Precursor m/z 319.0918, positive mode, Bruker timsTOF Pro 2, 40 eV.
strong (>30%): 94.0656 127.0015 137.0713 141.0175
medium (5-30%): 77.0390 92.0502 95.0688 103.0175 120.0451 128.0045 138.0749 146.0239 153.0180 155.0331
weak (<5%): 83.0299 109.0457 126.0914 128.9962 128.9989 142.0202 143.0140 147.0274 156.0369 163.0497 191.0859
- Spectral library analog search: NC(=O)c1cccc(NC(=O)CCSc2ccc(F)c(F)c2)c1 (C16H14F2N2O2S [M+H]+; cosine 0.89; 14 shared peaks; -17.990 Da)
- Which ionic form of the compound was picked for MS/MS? [M+H]+
- Chemical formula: C16H15FN2O2S
- Which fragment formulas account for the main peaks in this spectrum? 155.0331 C8H8FS+, 153.0180 C8H6FS+, 146.0239 C8H4NO2+, 141.0175 C7H6FS+, 137.0713 C7H9N2O+, 127.0015 C6H4FS+, 94.0656 C6H8N+, 77.0390 C6H5+
- Anything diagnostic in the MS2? 109.0457 = fluorobenzyl; 77.0390 = phenyl
- Degrees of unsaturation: 10
- Predicted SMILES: NC(=O)c1cccc(NC(=O)CCSc2ccc(F)cc2)c1
